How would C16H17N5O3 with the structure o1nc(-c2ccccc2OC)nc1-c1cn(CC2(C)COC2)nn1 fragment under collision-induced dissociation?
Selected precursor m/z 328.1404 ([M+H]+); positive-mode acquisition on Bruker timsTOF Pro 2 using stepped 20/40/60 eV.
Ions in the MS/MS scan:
|| Product m/z || Relative || Annotation ||
|| 77.0389 || 13 || C6H5+ ||
|| 85.0655 || 28 || C5H9O+ ||
|| 94.0657 || 20 ||  ||
|| 112.0763 || 14 ||  ||
|| 120.0450 || 17 ||  ||
|| 122.0604 || 15 ||  ||
|| 134.0560 || 21 ||  ||
|| 139.0870 || 11 ||  ||
|| 149.0714 || 48 || C8H9N2O+ ||
|| 180.0772 || 100 ||  ||
|| 216.0774 || 16 ||  ||
|| 300.1362 || 11 ||  ||
CCS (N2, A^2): 179.4
